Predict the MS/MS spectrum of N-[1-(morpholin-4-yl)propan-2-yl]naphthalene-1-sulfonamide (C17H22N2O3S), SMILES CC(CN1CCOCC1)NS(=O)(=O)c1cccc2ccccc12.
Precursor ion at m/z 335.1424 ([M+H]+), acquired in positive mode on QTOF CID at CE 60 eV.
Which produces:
**tall** 127.055 [C10H7+]
**medium** 128.108 [C7H14NO+],100.076 [C5H10NO+]
**short** 84.081 [C5H10N+],86.060 [C4H8NO+],126.047 [C10H6+],115.055,77.039 [C6H5+]
CCS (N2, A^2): 174.1
